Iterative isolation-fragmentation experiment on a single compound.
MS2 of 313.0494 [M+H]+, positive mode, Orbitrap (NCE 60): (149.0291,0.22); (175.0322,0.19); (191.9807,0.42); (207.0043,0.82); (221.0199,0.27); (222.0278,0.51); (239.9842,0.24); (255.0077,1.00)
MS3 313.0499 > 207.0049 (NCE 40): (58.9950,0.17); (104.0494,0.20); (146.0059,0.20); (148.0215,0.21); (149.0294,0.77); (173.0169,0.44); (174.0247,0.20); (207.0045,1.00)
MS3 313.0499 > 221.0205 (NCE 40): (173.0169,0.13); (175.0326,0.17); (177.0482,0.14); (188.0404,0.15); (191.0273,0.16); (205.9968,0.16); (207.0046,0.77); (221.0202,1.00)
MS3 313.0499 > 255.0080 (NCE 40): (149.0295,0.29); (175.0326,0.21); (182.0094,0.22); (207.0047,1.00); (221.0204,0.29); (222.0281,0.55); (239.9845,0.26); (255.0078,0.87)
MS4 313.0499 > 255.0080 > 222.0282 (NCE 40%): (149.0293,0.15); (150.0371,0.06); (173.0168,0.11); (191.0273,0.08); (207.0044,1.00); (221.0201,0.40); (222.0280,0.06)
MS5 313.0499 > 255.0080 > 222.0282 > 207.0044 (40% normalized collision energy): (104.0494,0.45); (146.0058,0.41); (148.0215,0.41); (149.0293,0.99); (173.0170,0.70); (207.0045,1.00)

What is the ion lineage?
C13H17N2OS3+ -(C4H10OS)-> C9H7N2S2+
C13H17N2OS3+ -(C3H8OS)-> C10H9N2S2+
C13H17N2OS3+ -(C3H6O)-> C10H11N2S3+ -(HS)-> C10H10N2S2+ -(CH3)-> C9H7N2S2+
1. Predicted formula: C13H16N2OS3
2. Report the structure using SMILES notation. CSc1nc(SC)c2c3c(sc2n1)COC(C)(C)C3
